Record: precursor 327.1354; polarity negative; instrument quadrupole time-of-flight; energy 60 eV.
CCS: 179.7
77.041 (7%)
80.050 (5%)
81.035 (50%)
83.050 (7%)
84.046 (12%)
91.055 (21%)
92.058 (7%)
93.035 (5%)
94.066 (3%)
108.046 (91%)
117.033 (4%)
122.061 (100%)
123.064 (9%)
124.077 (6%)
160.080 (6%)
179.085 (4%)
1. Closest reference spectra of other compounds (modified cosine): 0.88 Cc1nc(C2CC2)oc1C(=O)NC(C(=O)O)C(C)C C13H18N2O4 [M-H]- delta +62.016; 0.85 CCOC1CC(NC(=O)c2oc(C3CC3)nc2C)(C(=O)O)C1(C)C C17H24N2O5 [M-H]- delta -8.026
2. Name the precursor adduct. [M-H]-
3. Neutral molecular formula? C18H20N2O4
4. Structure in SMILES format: c1ccccc1CC(C(=O)O)N(C)C(=O)c1oc(C2CC2)nc1C
